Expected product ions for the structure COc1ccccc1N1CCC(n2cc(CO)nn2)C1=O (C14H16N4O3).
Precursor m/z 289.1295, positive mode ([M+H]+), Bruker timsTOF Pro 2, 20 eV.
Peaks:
strong (over 30%): 94.065 [C6H8N+] 162.092 [C10H12NO+] 190.087 [C11H12NO2+] 289.130 [C14H17N4O3+] | medium (5 to 30%): 130.066 [C9H8N+] 136.076 [C8H10NO+] 162.056 [C9H8NO2+] 172.076 [C11H10NO+] 189.102 243.113 | weak (up to 5%): 67.054 [C5H7+] 120.045 [C7H6NO+] 134.060 [C8H8NO+] 147.068 [C7H7N4+] 148.075 [C9H10NO+] 149.047 [C6H5N4O+]
